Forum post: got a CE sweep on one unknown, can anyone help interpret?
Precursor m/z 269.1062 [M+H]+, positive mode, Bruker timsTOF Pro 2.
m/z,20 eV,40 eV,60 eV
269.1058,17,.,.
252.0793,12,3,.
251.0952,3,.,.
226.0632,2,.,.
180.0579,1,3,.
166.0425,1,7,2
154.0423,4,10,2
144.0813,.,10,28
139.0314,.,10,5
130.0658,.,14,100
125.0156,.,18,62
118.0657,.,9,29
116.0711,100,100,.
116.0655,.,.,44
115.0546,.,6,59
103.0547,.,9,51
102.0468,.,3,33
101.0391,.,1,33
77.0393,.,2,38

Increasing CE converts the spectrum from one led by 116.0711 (C5H10NO2+) to one led by 130.0658 (C9H8N+).
Exercise: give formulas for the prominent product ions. 252.0793 C13H15ClNO2+; 154.0423 C8H9ClN+; 144.0813 C10H10N+; 130.0658 C9H8N+; 125.0156 C7H6Cl+; 116.0711 C5H10NO2+; 115.0546 C9H7+; 103.0547 C8H7+. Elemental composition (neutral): C13H17ClN2O2. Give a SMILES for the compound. COCC(=O)N1CCNC(c2ccccc2Cl)C1.
